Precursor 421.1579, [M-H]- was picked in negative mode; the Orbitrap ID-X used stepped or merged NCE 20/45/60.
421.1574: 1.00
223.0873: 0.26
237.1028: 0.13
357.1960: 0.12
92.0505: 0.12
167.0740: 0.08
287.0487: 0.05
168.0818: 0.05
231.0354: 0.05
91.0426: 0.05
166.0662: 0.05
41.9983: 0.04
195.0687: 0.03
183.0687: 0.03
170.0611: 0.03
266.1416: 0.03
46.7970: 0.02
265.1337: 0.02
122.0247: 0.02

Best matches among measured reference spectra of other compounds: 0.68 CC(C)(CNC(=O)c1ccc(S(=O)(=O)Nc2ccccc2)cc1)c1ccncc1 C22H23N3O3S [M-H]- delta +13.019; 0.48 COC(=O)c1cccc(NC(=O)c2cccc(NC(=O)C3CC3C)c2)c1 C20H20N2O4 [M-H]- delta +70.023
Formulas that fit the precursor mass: C22H28FO5P (-1.6 ppm), C16H25ClF2N6O3 (+1.7 ppm), C24H26N2O3S (-2.9 ppm), C16H28ClFN6O2S (-3.6 ppm), C20H27F4O3P (+4.2 ppm); 90 CHNOPSFCl formulas within 5 ppm
Best-fit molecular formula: C24H26N2O3S
Please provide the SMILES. CCCCN(Cc1ccccc1)C(=O)c1ccc(S(=O)(=O)Nc2ccccc2)cc1
